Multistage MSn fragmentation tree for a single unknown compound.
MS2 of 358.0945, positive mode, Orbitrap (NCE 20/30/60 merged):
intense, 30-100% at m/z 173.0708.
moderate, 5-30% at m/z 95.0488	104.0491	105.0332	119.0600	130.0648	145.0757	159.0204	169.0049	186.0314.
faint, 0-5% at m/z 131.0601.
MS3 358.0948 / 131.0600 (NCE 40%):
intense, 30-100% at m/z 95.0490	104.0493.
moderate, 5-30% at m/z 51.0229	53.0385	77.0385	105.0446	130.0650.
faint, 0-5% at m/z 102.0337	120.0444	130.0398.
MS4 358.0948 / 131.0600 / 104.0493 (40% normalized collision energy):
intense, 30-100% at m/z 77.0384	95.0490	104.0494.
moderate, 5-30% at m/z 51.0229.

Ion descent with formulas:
C18H17ClN3O3+, minus C10H10ClNO3 gives C8H7N2+, minus CHN gives C7H6N+
Adduct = [M+H]+
Formula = C18H16ClN3O3
Smiles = COc1cc(Cl)cc(C(=O)NCCc2nnc(-c3ccccc3)o2)c1
